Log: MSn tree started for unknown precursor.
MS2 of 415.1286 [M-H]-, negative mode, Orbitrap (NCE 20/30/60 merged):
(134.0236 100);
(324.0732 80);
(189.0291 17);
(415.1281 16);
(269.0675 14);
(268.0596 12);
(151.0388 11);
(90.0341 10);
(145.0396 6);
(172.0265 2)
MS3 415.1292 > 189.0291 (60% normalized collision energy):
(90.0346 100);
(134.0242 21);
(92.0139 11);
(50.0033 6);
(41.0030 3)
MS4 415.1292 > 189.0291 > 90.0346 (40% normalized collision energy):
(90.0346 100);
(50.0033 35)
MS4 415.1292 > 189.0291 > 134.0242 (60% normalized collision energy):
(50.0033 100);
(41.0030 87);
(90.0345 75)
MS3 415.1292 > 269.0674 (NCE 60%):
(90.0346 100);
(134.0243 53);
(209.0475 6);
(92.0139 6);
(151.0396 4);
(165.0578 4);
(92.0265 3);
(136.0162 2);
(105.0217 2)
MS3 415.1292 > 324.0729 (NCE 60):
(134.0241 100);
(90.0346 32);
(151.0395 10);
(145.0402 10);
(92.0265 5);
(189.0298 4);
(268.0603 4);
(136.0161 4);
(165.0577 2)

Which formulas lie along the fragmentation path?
C24H19N2O5- -(C15H14O2)-> C9H5N2O3- -(C2HNO)-> C7H4NO2-
C24H19N2O5- -(C7H7)-> C17H12N2O5-
Formula	C24H20N2O5
Class	Organoheterocyclic compounds > Azoles > Pyrazoles
Smiles	COC(=O)c1ccc(Oc2cn[nH]c2-c2ccc(OCc3ccccc3)cc2O)cc1
